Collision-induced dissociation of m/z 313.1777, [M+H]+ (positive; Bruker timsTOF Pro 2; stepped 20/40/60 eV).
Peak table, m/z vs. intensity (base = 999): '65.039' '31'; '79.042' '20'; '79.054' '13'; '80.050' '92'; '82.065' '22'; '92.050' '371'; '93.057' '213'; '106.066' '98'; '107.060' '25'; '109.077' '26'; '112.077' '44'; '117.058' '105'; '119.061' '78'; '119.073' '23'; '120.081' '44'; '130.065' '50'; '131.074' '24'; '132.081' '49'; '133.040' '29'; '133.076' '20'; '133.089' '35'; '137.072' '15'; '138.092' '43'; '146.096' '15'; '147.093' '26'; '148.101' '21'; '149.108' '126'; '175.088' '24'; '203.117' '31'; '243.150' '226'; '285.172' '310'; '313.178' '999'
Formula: C16H20N6O
Smiles: O=C(C1CCc2nnnn2CC1)N(Cc1ccncc1)C1CC1
